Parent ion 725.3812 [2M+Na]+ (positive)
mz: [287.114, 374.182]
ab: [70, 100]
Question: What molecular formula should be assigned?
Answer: C21H25N3O2
Question: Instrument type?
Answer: Bruker timsTOF Pro 2
Question: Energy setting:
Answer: 60 eV
Question: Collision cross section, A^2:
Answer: 256.9
